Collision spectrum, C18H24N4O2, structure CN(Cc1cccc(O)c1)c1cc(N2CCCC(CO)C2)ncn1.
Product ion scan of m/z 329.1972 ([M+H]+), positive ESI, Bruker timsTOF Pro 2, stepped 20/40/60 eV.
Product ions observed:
large (over 30%) at m/z 107.050 [C7H7O+], 329.197 [C18H25N4O2+].
medium (5 to 30%) at m/z 77.039 [C6H5+], 191.129 [C10H15N4+], 221.140 [C11H17N4O+], 223.156 [C11H19N4O+].
small (up to 5%) at m/z 79.055 [C6H7+], 137.083 [C6H9N4+], 149.083 [C7H9N4+], 151.098 [C7H11N4+], 163.097 [C8H11N4+], 205.145 [C11H17N4+], 257.140 [C14H17N4O+], 311.186 [C18H23N4O+].
